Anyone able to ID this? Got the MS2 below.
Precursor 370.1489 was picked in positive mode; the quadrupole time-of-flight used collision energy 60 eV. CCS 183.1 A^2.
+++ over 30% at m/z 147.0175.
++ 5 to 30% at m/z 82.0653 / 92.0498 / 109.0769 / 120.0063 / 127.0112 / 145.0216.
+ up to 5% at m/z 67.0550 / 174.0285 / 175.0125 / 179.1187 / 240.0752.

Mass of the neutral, [M+H]+ basis: 370.1489 - 1.0073 = 369.1416 Da
Filtering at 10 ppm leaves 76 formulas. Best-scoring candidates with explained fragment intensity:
C16H18F3N5O2 +1.0 ppm, 100%
C13H19F4N5O3 -2.1 ppm, 100%
C12H20N9O3P -2.8 ppm, 100%
Tied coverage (C16H18F3N5O2 / C13H19F4N5O3). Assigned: C16H18F3N5O2 | +1.0 ppm | RDBE 9
Interpretation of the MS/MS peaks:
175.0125 C6H2F3N2O+, loss of C10H17N3O
147.0175 C5H2F3N2+, loss of C11H17N3O2
92.0498 C6H6N+, loss of C10H13F3N4O2
82.0653 C5H8N+, loss of C11H11F3N4O2
Annotation: CC(C)c1nc(C2(NC(=O)c3cncc(C(F)(F)F)n3)CCCC2)no1, C16H18F3N5O2
